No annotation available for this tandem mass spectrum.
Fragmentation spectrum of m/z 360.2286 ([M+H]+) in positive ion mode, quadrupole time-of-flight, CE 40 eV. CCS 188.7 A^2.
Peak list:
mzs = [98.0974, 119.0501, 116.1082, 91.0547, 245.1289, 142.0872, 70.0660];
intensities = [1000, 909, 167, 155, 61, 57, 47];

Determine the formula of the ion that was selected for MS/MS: C20H30N3O3+. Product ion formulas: 245.1289 C14H17N2O2+; 142.0872 C7H12NO2+; 119.0501 C8H7O+; 116.1082 C6H14NO+; 98.0974 C6H12N+; 91.0547 C7H7+; 70.0660 C4H8N+. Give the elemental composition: C20H29N3O3. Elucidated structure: Cc1ccc(C(=O)N2CCC(NC(=O)N3CCCC(C)(O)C3)CC2)cc1.
